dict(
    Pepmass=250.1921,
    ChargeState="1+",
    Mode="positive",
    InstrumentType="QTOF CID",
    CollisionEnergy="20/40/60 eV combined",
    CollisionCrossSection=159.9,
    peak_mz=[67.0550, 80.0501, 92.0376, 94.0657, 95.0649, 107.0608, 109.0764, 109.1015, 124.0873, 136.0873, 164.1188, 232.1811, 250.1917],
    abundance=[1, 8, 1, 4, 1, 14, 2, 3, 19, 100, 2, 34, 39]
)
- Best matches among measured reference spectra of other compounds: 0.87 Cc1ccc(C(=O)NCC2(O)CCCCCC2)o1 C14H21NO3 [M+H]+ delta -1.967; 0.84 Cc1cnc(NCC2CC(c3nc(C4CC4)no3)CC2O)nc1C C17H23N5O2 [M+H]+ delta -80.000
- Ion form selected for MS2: [M+H]+
- Formula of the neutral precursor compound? C14H23N3O
- Note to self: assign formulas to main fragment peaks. 232.1811 C14H22N3+; 136.0873 C7H10N3+; 124.0873 C6H10N3+; 107.0608 C6H7N2+; 94.0657 C6H8N+; 80.0501 C5H6N+
- What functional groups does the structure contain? alcohol, pyrimidine
- Assigned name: 2-{[(4,5-dimethylpyrimidin-2-yl)amino]methyl}-2-methylcyclohexan-1-ol
- Elucidated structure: Cc1cnc(NCC2(C)CCCCC2O)nc1C
